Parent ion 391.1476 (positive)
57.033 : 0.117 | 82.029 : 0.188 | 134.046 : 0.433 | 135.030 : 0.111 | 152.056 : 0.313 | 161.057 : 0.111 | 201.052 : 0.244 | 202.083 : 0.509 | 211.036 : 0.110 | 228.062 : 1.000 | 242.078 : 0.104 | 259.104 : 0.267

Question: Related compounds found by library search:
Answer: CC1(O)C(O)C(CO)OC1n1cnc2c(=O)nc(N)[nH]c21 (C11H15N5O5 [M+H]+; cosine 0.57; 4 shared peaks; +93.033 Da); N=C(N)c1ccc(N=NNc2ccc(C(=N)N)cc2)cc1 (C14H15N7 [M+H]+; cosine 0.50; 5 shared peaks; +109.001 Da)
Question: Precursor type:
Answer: [M+H]+
Question: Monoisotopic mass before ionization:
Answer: 390.1400
Question: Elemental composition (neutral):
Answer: C15H18N8O5
Question: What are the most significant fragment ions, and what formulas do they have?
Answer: 242.078 C10H8N7O+, 228.062 C9H6N7O+, 211.036 C9H3N6O+, 202.083 C8H8N7+, 134.046 C5H4N5+, 57.033 C3H5O+
Question: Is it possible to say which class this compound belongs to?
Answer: Nucleosides, nucleotides, and analogues > Purine nucleosides
Question: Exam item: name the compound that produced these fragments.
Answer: Regadenoson
Question: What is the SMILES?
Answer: CNC(=O)c1cnn(-c2nc(N)c3ncn(C4OC(CO)C(O)C4O)c3n2)c1
Question: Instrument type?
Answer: Orbitrap ID-X
Question: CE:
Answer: 60% (normalized)
